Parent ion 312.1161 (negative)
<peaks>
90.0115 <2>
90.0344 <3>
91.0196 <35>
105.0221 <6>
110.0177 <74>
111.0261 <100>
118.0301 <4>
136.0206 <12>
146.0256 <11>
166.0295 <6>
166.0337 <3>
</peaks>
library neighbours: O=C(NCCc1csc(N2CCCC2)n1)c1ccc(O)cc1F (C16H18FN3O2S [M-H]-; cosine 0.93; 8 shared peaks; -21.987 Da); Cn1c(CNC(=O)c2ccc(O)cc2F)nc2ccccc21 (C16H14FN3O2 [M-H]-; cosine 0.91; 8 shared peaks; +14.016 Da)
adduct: [M-H]-
candidate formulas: C17H16FN3O2 (+2.3 ppm), C12H25ClNO4P (+7.7 ppm), C12H14F3N7 (-9.3 ppm); 34 CHNOPSFCl formulas within 10 ppm
formula: C17H16FN3O2
precursor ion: C17H15FN3O2-
fragments: 146.0256 C8H4NO2-, 136.0206 C7H3FNO-, 118.0301 C7H4NO-, 111.0261 C6H4FO-, 105.0221 C6H3NO-
smiles: Cc1cccn2cc(CCNC(=O)c3ccc(O)cc3F)nc12
instrument: Bruker timsTOF Pro 2
collision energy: 60 eV
ccs: 178.0
